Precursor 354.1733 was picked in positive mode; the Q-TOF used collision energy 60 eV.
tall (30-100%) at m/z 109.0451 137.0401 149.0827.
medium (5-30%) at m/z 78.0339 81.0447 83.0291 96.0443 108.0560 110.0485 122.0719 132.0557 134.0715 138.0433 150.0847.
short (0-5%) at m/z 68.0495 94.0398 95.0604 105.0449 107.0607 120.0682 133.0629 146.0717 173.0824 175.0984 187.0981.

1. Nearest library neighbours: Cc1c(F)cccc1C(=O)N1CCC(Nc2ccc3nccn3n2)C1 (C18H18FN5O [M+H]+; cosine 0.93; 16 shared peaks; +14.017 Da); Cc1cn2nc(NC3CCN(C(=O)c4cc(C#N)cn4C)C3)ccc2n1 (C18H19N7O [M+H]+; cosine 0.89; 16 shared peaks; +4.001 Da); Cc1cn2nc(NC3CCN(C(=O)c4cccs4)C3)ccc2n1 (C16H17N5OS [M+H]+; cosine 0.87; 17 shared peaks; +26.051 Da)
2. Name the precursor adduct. [M+H]+
3. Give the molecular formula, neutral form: C19H20FN5O
4. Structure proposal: Cc1cn2nc(NC3CCN(C(=O)c4ccc(F)c(C)c4)C3)ccc2n1
